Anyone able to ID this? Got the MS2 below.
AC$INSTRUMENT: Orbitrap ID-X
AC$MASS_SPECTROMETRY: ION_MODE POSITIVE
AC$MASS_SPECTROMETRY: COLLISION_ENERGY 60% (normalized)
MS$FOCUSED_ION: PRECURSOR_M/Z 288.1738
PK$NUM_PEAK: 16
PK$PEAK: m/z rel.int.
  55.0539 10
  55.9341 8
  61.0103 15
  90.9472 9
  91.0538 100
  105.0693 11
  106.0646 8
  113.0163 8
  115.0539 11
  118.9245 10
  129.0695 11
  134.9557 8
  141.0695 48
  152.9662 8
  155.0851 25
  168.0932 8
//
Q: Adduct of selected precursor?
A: [M+H-H2O]+
Q: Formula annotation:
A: C21H23NO
Q: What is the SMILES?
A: c1cccc(C2NC(c3ccccc3)C3(C)CCCC(=O)C23)c1
